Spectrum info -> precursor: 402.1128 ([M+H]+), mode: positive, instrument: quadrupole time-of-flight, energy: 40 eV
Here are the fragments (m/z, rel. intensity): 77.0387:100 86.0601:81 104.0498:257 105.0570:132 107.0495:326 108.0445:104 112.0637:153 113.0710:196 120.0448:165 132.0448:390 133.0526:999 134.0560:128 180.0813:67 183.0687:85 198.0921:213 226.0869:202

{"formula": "C19H19N3O5S", "smiles": "Cc1noc(NS(=O)(=O)c2ccc(NC(=O)COc3ccccc3)cc2)c1C"}
